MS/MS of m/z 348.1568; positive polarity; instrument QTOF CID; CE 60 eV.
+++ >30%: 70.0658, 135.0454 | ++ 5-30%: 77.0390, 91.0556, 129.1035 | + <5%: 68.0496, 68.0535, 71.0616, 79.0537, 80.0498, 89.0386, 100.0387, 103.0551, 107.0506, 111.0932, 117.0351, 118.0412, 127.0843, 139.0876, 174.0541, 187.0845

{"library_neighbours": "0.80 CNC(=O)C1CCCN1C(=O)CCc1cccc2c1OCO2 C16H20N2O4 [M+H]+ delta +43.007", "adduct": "[M+H]+", "formula": "C17H21N3O5", "fragments": "135.0454 C8H7O2+; 129.1035 C6H13N2O+; 70.0658 C4H8N+", "rdbe": "9", "groups": "carboxylic acid; amide; benzene ring; pyrrolidine", "smiles": "CNC(=O)C1CCCN1C(=O)CNC(=O)Cc1cccc(C(=O)O)c1"}
